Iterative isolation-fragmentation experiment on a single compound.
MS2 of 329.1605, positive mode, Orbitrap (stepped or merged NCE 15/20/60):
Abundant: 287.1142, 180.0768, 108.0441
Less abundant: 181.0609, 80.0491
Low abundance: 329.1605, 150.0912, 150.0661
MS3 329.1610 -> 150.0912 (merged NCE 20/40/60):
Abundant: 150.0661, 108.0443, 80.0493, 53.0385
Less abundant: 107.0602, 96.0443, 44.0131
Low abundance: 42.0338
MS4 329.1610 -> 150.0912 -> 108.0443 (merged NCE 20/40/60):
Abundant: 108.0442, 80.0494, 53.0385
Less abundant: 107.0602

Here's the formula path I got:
C17H21N4O3+ -(C8H9N3O2)-> C9H12NO+ -(C3H6)-> C6H6NO+
Precursor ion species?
[M+H]+
Which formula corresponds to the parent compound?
C17H20N4O3
Name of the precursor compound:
N-{[2-(propan-2-yloxy)pyridin-3-yl]methyl}-5H,7H,8H-pyrano[4,3-c]pyridazine-3-carboxamide
Please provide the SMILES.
CC(C)Oc1ncccc1CNC(=O)c1cc2c(nn1)CCOC2
